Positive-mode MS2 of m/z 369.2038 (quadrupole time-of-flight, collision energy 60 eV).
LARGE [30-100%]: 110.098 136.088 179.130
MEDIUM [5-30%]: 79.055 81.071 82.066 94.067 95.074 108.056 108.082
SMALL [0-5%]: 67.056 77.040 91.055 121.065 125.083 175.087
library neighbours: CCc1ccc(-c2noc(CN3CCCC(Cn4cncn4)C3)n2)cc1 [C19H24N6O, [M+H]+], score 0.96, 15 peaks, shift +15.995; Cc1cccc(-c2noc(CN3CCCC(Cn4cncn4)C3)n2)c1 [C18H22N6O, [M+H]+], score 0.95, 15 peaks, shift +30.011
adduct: [M+H]+
neutral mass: 368.1961
candidate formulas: C19H24N6O2 (+1.2 ppm), C16H34ClN2O3P (-8.2 ppm), C18H31ClF2O3 (+9.6 ppm); 54 CHNOPSFCl formulas within 10 ppm
formula: C19H24N6O2
precursor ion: C19H25N6O2+
smiles: C1CCN(Cc2nc(-c3ccc(C)c(OC)c3)no2)CC1Cn1cncn1
name: 1-{[3-(3-methoxy-4-methylphenyl)-1,2,4-oxadiazol-5-yl]methyl}-3-[(1H-1,2,4-triazol-1-yl)methyl]piperidine
